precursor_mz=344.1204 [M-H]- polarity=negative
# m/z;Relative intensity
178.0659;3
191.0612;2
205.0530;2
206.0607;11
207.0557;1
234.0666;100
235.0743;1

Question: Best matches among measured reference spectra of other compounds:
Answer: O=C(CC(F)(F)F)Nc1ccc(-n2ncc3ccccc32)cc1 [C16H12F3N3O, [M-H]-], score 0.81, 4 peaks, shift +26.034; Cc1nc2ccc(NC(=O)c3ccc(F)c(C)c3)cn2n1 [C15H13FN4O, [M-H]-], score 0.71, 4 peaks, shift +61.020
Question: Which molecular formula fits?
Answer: C21H16FN3O
Question: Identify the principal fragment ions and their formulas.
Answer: 234.0666 C14H8N3O-
Question: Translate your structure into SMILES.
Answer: Fc1ccc(COc2cccc(-c3[nH]ncc3-c3ccncc3)c2)cc1
Question: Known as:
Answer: LolCDE-IN-1
Question: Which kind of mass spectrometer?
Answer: Orbitrap ID-X
Question: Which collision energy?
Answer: NCE 60
